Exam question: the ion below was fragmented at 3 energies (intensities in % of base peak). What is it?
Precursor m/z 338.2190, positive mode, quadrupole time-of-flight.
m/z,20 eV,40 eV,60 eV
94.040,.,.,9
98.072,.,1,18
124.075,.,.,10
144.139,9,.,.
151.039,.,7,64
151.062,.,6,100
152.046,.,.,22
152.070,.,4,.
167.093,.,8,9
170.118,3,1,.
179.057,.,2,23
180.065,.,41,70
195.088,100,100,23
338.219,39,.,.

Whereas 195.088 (C8H11N4O2+) is the most intense fragment under gentle conditions, 151.062 (C6H7N4O+) prevails under harsh ones.
{"adduct": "[M+H]+", "fragments": "195.088 C8H11N4O2+, 179.057 C7H7N4O2+, 152.046 C6H6N3O2+, 151.062 C6H7N4O+, 124.075 C7H10NO+, 98.072 C4H8N3+", "formula": "C16H27N5O3", "smiles": "COc1ncnc(N(C)C)c1NC(=O)N1CCOC(C(C)(C)C)C1"}
